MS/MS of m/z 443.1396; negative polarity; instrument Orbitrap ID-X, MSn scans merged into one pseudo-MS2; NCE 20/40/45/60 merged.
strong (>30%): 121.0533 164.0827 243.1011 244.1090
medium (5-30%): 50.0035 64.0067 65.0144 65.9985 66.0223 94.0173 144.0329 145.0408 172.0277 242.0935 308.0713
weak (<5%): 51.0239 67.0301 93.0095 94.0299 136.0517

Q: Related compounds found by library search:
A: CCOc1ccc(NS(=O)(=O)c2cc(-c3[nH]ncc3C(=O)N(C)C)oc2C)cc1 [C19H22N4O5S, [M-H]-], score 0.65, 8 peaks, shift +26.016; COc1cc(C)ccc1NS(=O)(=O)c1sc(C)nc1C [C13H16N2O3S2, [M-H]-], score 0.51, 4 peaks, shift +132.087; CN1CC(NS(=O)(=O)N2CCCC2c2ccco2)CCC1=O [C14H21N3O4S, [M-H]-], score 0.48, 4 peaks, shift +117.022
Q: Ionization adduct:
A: [M-H]-
Q: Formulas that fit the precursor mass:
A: C17H20F4N8S (+0.2 ppm), C21H24N4O5S (+0.3 ppm), C16H27F2N2O8P (-1.0 ppm), C12H23F6N6O3P (-1.1 ppm), C14H26F5N2O6P (+4.5 ppm); 127 CHNOPSFCl formulas within 5 ppm
Q: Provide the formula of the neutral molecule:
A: C21H24N4O5S
Q: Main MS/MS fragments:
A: 244.1090 C13H14N3O2-; 242.0935 C13H12N3O2-; 164.0827 C8H10N3O-; 145.0408 C8H5N2O-; 121.0533 C7H7NO-
Q: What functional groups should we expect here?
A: amide; methoxy; aniline nitrogen; sulfonamide; benzene ring; pyrrolidine; furan
Q: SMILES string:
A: COc1ccc(NS(=O)(=O)c2cc(-c3[nH]ncc3C(=O)N3CCCC3)oc2C)c(C)c1
Q: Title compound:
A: N-(4-METHOXY-2-METHYLPHENYL)-2-METHYL-5-[4-(PYRROLIDINE-1-CARBONYL)-1H-PYRAZOL-5-YL]FURAN-3-SULFONAMIDE
